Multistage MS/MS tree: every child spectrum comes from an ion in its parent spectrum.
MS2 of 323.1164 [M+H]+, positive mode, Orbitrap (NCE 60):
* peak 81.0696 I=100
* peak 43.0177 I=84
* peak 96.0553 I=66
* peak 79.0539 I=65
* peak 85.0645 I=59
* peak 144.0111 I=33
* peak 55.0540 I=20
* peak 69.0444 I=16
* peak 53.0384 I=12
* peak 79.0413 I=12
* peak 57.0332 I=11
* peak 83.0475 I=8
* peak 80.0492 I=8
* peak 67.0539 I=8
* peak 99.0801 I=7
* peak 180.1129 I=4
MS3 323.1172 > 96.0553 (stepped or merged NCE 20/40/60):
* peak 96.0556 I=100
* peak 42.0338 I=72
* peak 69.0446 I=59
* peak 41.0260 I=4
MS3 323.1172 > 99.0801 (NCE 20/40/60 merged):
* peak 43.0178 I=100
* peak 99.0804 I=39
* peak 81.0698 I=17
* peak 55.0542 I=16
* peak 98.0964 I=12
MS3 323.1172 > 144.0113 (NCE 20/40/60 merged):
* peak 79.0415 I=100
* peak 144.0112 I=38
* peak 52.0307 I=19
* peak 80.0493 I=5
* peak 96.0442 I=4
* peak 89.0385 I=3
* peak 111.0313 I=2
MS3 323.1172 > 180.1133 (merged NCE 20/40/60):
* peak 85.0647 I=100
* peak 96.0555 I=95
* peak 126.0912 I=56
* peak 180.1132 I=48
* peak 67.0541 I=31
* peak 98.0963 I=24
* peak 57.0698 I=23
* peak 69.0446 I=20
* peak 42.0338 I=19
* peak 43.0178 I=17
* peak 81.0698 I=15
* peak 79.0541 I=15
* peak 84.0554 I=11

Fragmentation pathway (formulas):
C14H19N4O3S+ -(C10H13NO3S)-> C4H6N3+
C14H19N4O3S+ -(C8H8N4O2S)-> C6H11O+
C14H19N4O3S+ -(C9H13N3O)-> C5H6NO2S+
C14H19N4O3S+ -(C5H5NO2S)-> C9H14N3O+
Question: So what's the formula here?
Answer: C14H18N4O3S
Question: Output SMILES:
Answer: O=S(=O)(Nc1cnn(CC2CCCCO2)c1)c1cccnc1
